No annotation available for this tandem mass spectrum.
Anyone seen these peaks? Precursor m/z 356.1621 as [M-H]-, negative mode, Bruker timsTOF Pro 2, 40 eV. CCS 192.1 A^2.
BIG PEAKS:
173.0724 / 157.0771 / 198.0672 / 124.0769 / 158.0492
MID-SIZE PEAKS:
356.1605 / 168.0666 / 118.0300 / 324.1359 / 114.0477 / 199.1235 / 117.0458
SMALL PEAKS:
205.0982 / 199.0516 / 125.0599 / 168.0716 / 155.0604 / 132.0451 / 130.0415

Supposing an [M-H]- ion, M works out to 356.1621 + 1.0073 = 357.1694 Da.
55 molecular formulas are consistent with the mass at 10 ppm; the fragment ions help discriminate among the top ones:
C12H23N9O2S -0.5 ppm, 86%
C19H23N3O4 +1.5 ppm, 99%
C13H24N7O3P +4.3 ppm, 99%
C17H20FN7O -5.5 ppm, 95%
Rather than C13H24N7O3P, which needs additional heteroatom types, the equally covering C19H23N3O4 is selected (+1.5 ppm, RDBE 10).
Main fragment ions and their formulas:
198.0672 C11H8N3O-, loss of C8H14O3
173.0724 C10H9N2O-, loss of C9H13NO3
158.0492 C9H6N2O-, loss of C10H16NO3
157.0771 C10H9N2-, loss of C9H13NO4
124.0769 C7H10NO-, loss of C12H12N2O3
Portions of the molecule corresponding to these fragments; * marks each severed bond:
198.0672 *NC(=O)c1cn(C)nc1-c1ccccc1*
157.0771 *c1ccccc1-c1nn(C)cc1*
Taken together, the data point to 4-[3-(2-methoxyphenyl)-1-methyl-1H-pyrazole-4-amido]cyclohexane-1-carboxylic acid (C19H23N3O4; COc1ccccc1-c1nn(C)cc1C(=O)NC1CCC(C(=O)O)CC1).
